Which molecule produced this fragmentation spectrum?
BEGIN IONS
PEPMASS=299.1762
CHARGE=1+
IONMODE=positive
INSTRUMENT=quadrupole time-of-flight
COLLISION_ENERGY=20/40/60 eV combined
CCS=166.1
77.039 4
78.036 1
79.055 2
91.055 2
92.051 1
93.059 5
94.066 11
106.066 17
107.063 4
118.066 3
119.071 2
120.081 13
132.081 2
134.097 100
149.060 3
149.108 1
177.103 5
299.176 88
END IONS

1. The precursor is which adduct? [M+H]+
2. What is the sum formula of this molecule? C18H22N2O2
3. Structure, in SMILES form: Cc1ccc(C(C)(C)NC(=O)CCOc2ccccc2)cn1
